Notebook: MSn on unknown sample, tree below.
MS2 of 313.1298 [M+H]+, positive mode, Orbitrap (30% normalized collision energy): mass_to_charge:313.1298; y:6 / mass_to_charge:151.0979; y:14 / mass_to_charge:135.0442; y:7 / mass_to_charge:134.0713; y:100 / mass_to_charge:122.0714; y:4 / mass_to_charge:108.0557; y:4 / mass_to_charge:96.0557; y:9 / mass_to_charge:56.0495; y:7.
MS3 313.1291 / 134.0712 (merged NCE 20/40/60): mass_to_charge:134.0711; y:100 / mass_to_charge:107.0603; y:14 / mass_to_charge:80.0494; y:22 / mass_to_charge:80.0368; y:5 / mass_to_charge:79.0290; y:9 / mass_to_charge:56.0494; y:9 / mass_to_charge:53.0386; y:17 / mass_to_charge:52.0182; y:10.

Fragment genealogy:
C16H17N4O3+, minus C9H9NO3 gives C7H8N3+
State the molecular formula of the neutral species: C16H16N4O3. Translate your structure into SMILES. c12ccc(CC(=O)N3CC(Nc4ccncn4)C3)cc1OCO2.
